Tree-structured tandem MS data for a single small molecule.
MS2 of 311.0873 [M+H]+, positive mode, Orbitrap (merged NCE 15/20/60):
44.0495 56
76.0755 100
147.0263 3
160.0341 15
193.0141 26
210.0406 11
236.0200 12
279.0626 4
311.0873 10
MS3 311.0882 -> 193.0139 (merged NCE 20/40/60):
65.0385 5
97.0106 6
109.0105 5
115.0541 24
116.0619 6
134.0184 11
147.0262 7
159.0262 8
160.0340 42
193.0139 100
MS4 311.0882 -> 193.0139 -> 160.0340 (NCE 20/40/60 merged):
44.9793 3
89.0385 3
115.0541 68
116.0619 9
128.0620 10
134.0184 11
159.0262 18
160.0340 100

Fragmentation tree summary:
C14H19N2O2S2+ -(C4H10N2O2)-> C10H9S2+ -(HS)-> C10H8S+
{"formula": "C14H18N2O2S2", "smiles": "COCCNC(=O)NCCc1ccc(-c2cccs2)s1"}
